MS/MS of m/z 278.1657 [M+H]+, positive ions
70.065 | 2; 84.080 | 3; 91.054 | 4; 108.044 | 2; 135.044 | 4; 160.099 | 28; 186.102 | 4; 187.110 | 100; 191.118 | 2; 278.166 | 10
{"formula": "C18H19N3", "precursor_ion": "C18H20N3+", "rdbe": "11", "smiles": "c1cccc(CNc2cccc(-c3nc(C)c(C)[nH]3)c2)c1", "instrument": "Orbitrap ID-X", "collision_energy": "45% (normalized)"}
